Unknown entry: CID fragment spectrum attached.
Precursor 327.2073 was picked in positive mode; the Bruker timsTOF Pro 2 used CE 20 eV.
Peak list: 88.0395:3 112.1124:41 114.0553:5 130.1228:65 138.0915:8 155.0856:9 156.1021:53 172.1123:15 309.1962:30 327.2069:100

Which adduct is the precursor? [M+H]+. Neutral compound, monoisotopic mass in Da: 326.1994. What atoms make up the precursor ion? C20H27N2O2+. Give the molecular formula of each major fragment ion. 309.1962 C20H25N2O+, 172.1123 C12H14N+, 156.1021 C8H14NO2+, 130.1228 C7H16NO+, 112.1124 C7H14N+. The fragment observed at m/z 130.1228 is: C7H16NO+. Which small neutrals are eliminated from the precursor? H2O (water) to 309.1962. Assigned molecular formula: C20H26N2O2. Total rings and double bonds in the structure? 9. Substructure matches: alcohol, urea, benzene ring, piperidine. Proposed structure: CC(O)C1CCCN(C(=O)NCCc2ccc3ccccc3c2)C1.
